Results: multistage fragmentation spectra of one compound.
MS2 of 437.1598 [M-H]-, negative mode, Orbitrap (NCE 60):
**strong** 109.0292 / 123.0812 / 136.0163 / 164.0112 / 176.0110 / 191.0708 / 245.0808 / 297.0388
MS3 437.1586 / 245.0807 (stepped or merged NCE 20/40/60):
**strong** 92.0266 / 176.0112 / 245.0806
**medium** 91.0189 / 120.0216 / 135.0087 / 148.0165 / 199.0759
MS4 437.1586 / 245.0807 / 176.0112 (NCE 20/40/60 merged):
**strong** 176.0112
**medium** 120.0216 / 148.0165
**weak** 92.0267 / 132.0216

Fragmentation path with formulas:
C25H25O7-, minus C11H12O3 gives C14H13O4-
Molecular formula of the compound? C25H26O7. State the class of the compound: Flavones. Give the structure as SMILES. C=C(C)C(O)Cc1c(O)cc(O)c2c(=O)c(CC=C(C)C)c(-c3ccc(O)cc3O)oc12.
